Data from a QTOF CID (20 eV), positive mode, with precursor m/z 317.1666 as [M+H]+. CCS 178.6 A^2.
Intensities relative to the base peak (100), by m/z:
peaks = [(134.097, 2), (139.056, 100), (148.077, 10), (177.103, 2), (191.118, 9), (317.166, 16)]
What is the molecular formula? C18H21FN2O2
Connectivity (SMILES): COc1ccc(CN(C)C(=O)c2cccc(N(C)C)c2)cc1F
